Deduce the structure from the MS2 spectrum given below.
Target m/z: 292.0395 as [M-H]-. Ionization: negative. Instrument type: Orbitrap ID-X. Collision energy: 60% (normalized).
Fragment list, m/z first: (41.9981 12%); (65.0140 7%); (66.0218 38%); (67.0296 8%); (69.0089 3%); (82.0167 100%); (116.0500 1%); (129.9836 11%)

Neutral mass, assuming [M-H]-: 292.0395 + 1.0073 = 293.0468 Da.
Taking C12H11N3O4S from the 27 candidates at 5 ppm (-0.9 ppm error, RDBE 9).
Formulas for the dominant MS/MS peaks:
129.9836 C3H2N2O2S-, loss of C9H8NO2
67.0296 C3H3N2-, loss of C9H7NO4S
66.0218 C3H2N2-, loss of C9H8NO4S
65.0140 C3HN2-, loss of C9H9NO4S
The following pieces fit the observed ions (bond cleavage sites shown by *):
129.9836 *S(=O)(=O)c1cnc[nH]1
67.0296 *c1cnc[nH]1
66.0218 *c1cnc[nH]1
65.0140 *c1cnc[nH]1
Structure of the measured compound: 1-(1H-imidazole-4-sulfonyl)-2,3-dihydro-1H-indole-5-carboxylic acid, C12H11N3O4S, O=C(O)c1ccc2c(c1)CCN2S(=O)(=O)c1cnc[nH]1.
Isomers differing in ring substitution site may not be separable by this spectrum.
